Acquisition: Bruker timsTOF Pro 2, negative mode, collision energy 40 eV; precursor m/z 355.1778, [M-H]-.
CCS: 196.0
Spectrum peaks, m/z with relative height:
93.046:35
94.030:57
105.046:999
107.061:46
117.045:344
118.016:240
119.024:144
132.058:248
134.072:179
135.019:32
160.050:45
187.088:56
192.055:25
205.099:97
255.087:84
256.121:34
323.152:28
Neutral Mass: 356.1848
Precursor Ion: C19H23N4O3-
Fragments: 255.087 C13H11N4O2-; 205.099 C11H13N2O2-; 134.072 C7H8N3-; 132.058 C7H6N3-; 119.024 C6H3N2O-; 118.016 C6H2N2O-; 117.045 C7H5N2-; 105.046 C6H5N2-
Formula: C19H24N4O3
Rdbe: 10
Groups: amide, methoxy, pyridine, pyrrolidine, imidazole
Smiles: COC1CC(c2ncc[nH]2)N(C(=O)c2ccc(OC3CCCC3)nc2)C1
